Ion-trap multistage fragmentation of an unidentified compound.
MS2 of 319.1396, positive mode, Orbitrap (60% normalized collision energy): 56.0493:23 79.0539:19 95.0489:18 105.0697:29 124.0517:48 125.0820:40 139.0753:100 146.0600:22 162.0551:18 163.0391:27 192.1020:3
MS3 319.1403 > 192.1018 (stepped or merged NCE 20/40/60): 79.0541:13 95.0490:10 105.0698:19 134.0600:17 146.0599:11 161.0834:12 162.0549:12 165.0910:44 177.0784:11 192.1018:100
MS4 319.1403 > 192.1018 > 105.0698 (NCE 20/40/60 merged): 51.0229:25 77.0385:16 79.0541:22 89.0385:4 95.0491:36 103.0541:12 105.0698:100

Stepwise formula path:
C15H19N4O4+ -(C4H5N3O2)-> C11H14NO2+ -(C3H5NO2)-> C8H9+
Q: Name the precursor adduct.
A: [M+H]+
Q: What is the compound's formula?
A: C15H18N4O4
Q: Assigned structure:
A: COc1cc(OC)cc(C(C(=O)O)N2CCn3ncnc3C2)c1
